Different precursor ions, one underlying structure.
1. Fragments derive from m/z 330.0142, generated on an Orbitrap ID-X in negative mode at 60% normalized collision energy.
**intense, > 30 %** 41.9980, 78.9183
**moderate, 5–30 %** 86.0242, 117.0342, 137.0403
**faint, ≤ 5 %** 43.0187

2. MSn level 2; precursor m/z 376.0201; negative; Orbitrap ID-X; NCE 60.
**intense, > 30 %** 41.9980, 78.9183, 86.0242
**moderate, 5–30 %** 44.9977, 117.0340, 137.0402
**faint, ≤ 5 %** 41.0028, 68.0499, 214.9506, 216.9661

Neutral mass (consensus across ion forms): 331.0215 from 330.0142 as [M-H]-; 331.0219 from 376.0201 as [M+HCOO]-
{"formula": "C13H15BrFNO3", "fragments": "from the [M-H]- precursor, 137.0403 C8H6FO-, 117.0342 C8H5O-, 86.0242 C3H4NO2-, 78.9183 Br-, 41.9980 CNO-", "smiles": "c1(C(C)(O)C(=O)NC2CC(O)C2)ccc(F)c(Br)c1"}
